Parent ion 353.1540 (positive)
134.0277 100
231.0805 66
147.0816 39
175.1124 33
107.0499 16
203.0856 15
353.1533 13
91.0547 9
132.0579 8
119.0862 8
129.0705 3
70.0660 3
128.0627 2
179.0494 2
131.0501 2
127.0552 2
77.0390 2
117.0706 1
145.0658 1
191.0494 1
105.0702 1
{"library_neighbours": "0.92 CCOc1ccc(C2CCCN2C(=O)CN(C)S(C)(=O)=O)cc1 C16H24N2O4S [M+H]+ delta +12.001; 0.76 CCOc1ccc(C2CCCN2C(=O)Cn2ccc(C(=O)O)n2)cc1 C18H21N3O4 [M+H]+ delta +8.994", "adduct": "[M+H]+", "formula": "C17H24N2O4S", "fragments": "175.1124 C12H15O+; 147.0816 C10H11O+; 134.0277 C4H8NO2S+", "groups": "amide; sulfonamide; benzene ring; pyrrolidine", "smiles": "CCOc1ccc(C2CCCN2C(=O)CN2CCCS2(=O)=O)cc1", "instrument": "Bruker timsTOF Pro 2", "collision_energy": "20/40/60 eV combined"}
